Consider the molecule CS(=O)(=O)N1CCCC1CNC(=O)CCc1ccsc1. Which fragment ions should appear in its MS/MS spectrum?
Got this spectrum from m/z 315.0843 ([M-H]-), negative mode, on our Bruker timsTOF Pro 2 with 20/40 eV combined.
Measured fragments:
DOMINANT (over 30%): 237.1073, 315.0849. INTERMEDIATE (5 to 30%): 111.0274, 154.0322.
CCS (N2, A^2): 171.9
